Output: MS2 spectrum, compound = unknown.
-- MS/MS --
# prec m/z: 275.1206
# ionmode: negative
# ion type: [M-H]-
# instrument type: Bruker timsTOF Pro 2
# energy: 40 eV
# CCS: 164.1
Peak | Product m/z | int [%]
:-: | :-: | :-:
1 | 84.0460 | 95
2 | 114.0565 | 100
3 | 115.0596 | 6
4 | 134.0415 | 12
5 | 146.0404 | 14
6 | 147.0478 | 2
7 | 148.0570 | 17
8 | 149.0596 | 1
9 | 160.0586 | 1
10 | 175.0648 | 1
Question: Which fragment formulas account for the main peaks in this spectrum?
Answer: 148.0570 C9H7FN-, 146.0404 C9H5FN-, 134.0415 C8H5FN-, 114.0565 C5H8NO2-, 84.0460 C4H6NO-
Question: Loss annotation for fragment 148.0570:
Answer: C6H9NO2
Question: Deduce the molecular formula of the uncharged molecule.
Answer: C15H17FN2O2
Question: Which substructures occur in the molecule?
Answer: amide; benzene ring; indole; aryl fluoride
Question: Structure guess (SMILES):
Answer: O=C(NCCc1c[nH]c2cc(F)ccc12)C1CCOC1
Question: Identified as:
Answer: N-[2-(6-fluoro-1H-indol-3-yl)ethyl]oxolane-3-carboxamide
